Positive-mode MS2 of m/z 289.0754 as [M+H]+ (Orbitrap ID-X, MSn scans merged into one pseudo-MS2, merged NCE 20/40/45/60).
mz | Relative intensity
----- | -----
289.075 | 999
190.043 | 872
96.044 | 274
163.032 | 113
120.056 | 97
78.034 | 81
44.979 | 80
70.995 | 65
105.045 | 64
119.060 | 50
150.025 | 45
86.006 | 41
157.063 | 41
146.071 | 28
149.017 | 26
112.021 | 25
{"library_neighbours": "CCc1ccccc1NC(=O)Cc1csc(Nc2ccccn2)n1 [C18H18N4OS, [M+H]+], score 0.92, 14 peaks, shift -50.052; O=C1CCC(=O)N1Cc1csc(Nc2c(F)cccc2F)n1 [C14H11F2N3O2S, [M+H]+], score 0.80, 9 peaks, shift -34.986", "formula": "C13H12N4O2S", "fragments": "190.043 C9H8N3S+, 96.044 C5H6NO+, 78.034 C5H4N+", "rdbe": "10", "groups": "imide; pyridine; thiazole", "smiles": "O=C1CCC(=O)N1Cc1csc(Nc2ccccn2)n1"}
